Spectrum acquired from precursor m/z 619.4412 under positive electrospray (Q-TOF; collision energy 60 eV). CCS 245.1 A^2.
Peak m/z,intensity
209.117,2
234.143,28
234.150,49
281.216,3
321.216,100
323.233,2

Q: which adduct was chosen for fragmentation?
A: [2M+Na]+
Q: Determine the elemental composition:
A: C16H30N2O3
Q: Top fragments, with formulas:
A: 234.150 C14H20NO2+
Q: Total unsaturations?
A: 3
Q: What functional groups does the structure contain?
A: amide; alcohol; tertiary amine; piperidine
Q: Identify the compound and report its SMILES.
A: O=C(CC1(O)CCCN(CCOCC2CCC2)C1)N(C)C
